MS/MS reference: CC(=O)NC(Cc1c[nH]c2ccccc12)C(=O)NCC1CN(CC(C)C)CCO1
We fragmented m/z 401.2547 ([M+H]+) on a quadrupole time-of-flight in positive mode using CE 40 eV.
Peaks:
mz_values <- c(159.092, 173.166, 201.103, 156.139, 154.123, 160.090, 132.081, 130.065, 187.087, 170.061, 130.123, 144.139, 184.076, 100.076, 183.093, 188.071)
intensity_values <- c(100, 55, 44, 35, 12, 11, 10, 9, 9, 9, 7, 3, 3, 3, 2, 2)
label <- c("C10H11N2+", "C9H21N2O+", "C12H13N2O+", "C9H18NO+", "C9H16NO+", NA, "C9H10N+", "C9H8N+", "C11H11N2O+", "C11H8NO+", "C7H16NO+", "C8H18NO+", "C12H10NO+", "C5H10NO+", "C12H11N2+", NA)
Ion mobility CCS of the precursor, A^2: 199.7
